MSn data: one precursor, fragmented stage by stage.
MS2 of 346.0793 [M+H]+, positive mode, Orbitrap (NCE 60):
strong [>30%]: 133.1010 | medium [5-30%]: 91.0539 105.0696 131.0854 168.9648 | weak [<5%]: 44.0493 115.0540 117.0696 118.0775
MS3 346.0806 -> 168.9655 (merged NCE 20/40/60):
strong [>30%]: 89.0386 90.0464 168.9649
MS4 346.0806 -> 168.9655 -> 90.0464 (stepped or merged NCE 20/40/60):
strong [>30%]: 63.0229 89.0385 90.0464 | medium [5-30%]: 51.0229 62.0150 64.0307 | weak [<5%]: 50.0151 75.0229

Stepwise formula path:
C18H21BrNO+ -(C11H15NO)-> C7H6Br+ -(Br)-> C7H6+
formula	C18H20BrNO
smiles	Cc1ccc(C)c(C(C)NC(=O)Cc2ccc(Br)cc2)c1
